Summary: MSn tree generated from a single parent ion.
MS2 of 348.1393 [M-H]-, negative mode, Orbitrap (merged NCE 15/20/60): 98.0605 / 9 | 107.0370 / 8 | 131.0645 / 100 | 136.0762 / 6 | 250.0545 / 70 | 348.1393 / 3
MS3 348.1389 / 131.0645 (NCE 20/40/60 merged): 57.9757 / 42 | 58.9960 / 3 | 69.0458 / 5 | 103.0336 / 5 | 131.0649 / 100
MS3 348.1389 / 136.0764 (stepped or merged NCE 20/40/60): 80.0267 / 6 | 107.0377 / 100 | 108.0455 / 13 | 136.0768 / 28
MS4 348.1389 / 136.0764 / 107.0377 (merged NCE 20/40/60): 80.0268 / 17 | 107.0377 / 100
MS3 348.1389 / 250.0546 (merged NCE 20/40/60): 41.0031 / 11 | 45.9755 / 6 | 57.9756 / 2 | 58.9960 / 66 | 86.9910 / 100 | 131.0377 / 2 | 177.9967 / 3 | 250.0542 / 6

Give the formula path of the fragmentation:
C17H22N3O3S-, minus C12H11NO3 gives C5H11N2S-
C17H22N3O3S-, minus C9H12N2O2S gives C8H10NO-, minus C2H5 gives C6H5NO-
C17H22N3O3S-, minus C5H10N2 gives C12H12NO3S-
formula	C17H23N3O3S
smiles	CCN=C1SC(C(=O)Nc2cccc(OCC)c2)CC(=O)N1CC
